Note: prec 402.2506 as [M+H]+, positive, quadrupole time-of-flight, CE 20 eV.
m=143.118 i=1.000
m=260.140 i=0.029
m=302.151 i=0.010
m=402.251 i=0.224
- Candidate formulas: C21H31N5O3 (+1.6 ppm), C18H38ClF2N3S (-2.4 ppm), C18H33ClFN7 (-9.2 ppm); 46 CHNOPSFCl formulas within 10 ppm
- Which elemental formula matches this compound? C21H31N5O3
- Which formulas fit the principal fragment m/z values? 143.118 C7H15N2O+
- Ring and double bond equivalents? 9
- Structure, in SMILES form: CN1CCN(C(=O)c2ccc(CNC(=O)N3CCN4CCOCC4C3)cc2)CC1
